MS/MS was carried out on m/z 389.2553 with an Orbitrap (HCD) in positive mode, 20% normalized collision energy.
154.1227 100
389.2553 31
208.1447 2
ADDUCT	[M+H]+
FORMULA	C21H32N4O3
FRAGMENTS	154.1227 C9H16NO+
SMILES	CN(C)c1ncccc1OC1CCN(C(=O)C2COCCN2CC2CCC2)C1
